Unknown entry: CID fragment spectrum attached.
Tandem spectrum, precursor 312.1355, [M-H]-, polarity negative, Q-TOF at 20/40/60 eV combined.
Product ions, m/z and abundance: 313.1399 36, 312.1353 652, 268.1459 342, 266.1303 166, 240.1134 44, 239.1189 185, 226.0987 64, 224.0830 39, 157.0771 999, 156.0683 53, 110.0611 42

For [M-H]- the neutral molecule weighs 312.1355 + 1.0073 = 313.1428.
Neutral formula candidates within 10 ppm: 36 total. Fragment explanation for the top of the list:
C8H21FN7O3P +0.1 ppm, 93%
C17H19N3O3 +0.4 ppm, 93%
C9H21ClFN7O2 -0.5 ppm, 93%
Rather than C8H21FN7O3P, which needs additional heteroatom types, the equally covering C17H19N3O3 is selected (+0.4 ppm, RDBE 10).
Interpretation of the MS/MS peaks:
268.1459 C16H18N3O-, loss of carbon dioxide (CO2)
266.1303 C16H16N3O-, loss of formic acid (or H2O + CO) (CH2O2)
239.1189 C15H15N2O-, loss of C2H3NO2
226.0987 C13H12N3O-, loss of C4H6O2
157.0771 C10H9N2-, loss of C7H9NO3
Substructure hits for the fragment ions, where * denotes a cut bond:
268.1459 *C1(C)CCCN1C(=O)c1ccc(-n2cccn2)c(C)c1
266.1303 *C1(C)CCCN1C(=O)c1ccc(-n2cccn2)c(C)c1
226.0987 *CCN(*)C(=O)c1ccc(-n2cccn2)c(C)c1
157.0771 *c1ccc(-n2cccn2)c(C)c1
The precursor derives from 2-methyl-1-[3-methyl-4-(1H-pyrazol-1-yl)benzoyl]pyrrolidine-2-carboxylic acid (C17H19N3O3), SMILES c1cc(C(=O)N2CCCC2(C)C(=O)O)cc(C)c1-n1cccn1.
